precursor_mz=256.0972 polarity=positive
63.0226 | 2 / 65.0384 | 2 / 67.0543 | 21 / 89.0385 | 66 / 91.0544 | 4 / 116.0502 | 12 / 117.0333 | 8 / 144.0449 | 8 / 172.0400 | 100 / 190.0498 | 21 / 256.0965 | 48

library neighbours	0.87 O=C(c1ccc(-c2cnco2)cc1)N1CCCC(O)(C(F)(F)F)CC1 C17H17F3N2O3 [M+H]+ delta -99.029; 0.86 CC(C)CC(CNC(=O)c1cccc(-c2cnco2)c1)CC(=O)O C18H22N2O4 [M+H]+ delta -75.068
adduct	[M+H-CH3OH]+
formula	C16H17NO4
fragments	190.0498 C10H8NO3+; 172.0400 C10H6NO2+; 89.0385 C7H5+
name	2-methoxycyclopentyl 4-(1,3-oxazol-5-yl)benzoate
smiles	c1(-c2ccc(C(=O)OC3CCCC3OC)cc2)cnco1
instrument	Bruker timsTOF Pro 2
collision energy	20/40/60 eV combined
ccs	155.3
